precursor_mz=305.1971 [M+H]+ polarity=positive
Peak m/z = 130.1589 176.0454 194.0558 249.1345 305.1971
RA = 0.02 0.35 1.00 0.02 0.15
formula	C16H24N4O2
precursor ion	C16H25N4O2+
rdbe	7
groups	amide; pyrazole
smiles	Cc1nn2cc[nH]c(=O)c2c1C(=O)N(CC(C)C)CC(C)C
instrument	Orbitrap ID-X
collision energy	NCE 20
